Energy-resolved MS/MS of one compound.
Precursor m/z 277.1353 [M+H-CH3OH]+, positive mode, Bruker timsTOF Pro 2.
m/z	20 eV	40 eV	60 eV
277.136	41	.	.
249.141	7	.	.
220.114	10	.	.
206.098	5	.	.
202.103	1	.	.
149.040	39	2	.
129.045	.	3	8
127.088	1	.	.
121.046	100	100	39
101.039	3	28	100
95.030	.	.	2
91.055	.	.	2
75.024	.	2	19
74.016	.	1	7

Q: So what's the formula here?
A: C16H21FN2O3
Q: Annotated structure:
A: COC(C)(C(=O)N1CCCN(C)C(=O)C1)c1ccccc1F
